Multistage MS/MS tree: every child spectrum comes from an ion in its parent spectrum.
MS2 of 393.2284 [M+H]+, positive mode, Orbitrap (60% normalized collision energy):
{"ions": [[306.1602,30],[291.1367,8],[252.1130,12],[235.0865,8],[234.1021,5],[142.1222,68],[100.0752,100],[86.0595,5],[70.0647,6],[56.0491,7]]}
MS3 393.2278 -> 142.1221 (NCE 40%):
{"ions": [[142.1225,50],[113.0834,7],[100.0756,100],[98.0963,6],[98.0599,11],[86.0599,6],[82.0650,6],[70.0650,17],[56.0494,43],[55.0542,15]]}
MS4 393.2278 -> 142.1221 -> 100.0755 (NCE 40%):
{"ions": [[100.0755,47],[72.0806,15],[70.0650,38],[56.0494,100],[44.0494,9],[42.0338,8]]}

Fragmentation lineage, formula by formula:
C23H29N4O2+ -(C15H13N3O)-> C8H16NO+ -(C3H6)-> C5H10NO+
formula: C23H28N4O2
smiles: CCC(CN1CCOCC1)Nc1nc(-c2ccc(OC)cc2)nc2ccccc12
name: 2-(4-METHOXYPHENYL)-N-[1-(MORPHOLIN-4-YL)BUTAN-2-YL]QUINAZOLIN-4-AMINE
